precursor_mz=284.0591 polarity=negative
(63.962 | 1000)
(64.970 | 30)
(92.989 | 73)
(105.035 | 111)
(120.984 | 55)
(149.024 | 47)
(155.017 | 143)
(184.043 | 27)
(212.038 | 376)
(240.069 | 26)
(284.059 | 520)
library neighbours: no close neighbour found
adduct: [M-H]-
neutral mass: 285.0671
candidate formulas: C13H8FN5O2 (+0.6 ppm), C13H16FNOS2 (+2.3 ppm), C12H15NO5S (-2.5 ppm), C10H12ClF4N3 (+2.8 ppm), C8H9ClFN9 (+3.6 ppm); 14 CHNOPSFCl formulas within 5 ppm
formula: C12H15NO5S
precursor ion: C12H14NO5S-
fragments: 212.038 C9H10NO3S-, 155.017 C7H7O2S-, 120.984 C2H3NO3S-, 105.035 C7H5O-, 92.989 CH3NO2S-, 64.970 HO2S-, 63.962 O2S-
smiles: O=C(O)c1cccc(CS(=O)(=O)N2CCC(O)C2)c1
instrument: Orbitrap ID-X, MSn scans merged into one pseudo-MS2
collision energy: stepped or merged NCE 20/30/40/60
